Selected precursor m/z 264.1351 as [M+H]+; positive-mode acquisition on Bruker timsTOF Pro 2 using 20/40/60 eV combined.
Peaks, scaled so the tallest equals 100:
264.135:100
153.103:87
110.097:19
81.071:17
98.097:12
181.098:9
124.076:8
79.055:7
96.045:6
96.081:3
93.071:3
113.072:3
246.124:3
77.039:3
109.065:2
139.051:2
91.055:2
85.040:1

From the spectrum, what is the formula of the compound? C13H17N3O3
Structure, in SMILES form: Cc1cc(CN2C(=O)NC3(CCCCC3)C2=O)no1
